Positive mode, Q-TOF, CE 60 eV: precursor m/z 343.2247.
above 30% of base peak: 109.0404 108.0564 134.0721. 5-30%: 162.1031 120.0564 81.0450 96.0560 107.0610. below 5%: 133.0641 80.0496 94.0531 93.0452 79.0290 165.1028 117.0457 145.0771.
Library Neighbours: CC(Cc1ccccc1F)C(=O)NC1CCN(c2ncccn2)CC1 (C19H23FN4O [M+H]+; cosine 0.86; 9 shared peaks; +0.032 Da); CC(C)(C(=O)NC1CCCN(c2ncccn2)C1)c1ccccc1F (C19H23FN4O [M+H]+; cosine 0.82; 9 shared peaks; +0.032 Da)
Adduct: [M+H]+
Candidate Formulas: C18H26N6O (+1.8 ppm), C18H34N2S2 (+3.2 ppm), C10H30N8O3S (+3.7 ppm), C23H28F2 (+4.4 ppm), C18H31FN2OS (+9.7 ppm); 26 CHNOPSFCl formulas within 10 ppm
Formula: C18H26N6O
Precursor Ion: C18H27N6O+
Fragments: 162.1031 C9H12N3+, 134.0721 C7H8N3+, 120.0564 C6H6N3+, 109.0404 C5H5N2O+, 108.0564 C5H6N3+, 107.0610 C6H7N2+, 96.0560 C4H6N3+, 81.0450 C4H5N2+
Smiles: CCC(C)n1nc(C(=O)NC2CCCN(c3cccnn3)C2)cc1C
